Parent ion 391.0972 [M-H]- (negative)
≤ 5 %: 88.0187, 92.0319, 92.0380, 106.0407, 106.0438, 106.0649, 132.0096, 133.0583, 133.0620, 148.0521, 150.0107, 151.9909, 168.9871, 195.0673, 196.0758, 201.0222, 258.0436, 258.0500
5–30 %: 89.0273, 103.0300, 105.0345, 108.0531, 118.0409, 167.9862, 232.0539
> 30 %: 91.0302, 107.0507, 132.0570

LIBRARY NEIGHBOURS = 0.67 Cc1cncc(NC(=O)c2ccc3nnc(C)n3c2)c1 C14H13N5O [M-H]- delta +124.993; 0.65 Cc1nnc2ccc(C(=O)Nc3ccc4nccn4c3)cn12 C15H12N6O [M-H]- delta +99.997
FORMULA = C21H17ClN4O2
PRECURSOR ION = C21H16ClN4O2-
SMILES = Cc1nnc2ccc(C(=O)Nc3cc(Cl)ccc3Oc3ccc(C)cc3)cn12
INSTRUMENT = Bruker timsTOF Pro 2
COLLISION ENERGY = 60 eV
CCS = 192.0
